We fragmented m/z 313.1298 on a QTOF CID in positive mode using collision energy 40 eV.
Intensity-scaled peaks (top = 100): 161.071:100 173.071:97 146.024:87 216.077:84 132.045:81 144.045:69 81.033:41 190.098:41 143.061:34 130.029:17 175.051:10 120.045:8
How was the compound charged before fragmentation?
[M+H]+
exact_mass_neutral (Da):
312.1222
Ion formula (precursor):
C16H17N4O3+
Propose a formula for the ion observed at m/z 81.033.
C5H5O+
Name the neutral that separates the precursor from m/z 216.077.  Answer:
C5H7NO
From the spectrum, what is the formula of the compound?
C16H16N4O3
Note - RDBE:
11
Compound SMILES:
Cn1c(CNC(=O)NCc2ccco2)nc2ccccc2c1=O
